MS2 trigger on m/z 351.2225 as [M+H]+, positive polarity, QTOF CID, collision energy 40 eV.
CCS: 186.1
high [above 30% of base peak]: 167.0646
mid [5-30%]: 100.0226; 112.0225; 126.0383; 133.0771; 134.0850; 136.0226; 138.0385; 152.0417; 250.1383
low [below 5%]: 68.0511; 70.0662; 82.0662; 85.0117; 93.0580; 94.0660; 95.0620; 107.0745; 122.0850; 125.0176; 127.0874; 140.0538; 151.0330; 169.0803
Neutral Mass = 350.2140
Formula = C18H30N4OS
Groups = amide, tertiary amine, aniline nitrogen, piperidine, thiazole
Smiles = CN(c1nc(CN2CCCCC2C(=O)NC(C)(C)C)cs1)C1CC1
